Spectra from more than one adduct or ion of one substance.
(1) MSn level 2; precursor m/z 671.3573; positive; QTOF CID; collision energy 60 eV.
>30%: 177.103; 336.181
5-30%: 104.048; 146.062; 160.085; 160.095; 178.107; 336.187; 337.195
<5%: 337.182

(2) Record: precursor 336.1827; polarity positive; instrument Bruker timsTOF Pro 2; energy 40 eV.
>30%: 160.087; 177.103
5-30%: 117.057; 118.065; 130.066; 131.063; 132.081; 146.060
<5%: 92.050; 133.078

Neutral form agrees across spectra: 335.1750 from 671.3573 as [2M+H]+; 335.1754 from 336.1827 as [M+H]+.
FORMULA	C19H21N5O
FRAGMENTS	from the [2M+H]+ precursor, 336.181 C19H22N5O+, 177.103 C10H13N2O+, 160.085 C9H10N3+, 146.062 C9H8NO+, 104.048 C7H6N+
SMILES	Cc1cc(C)c(C#N)c(NCC2CC(=O)N(C)C2c2cccnc2)n1
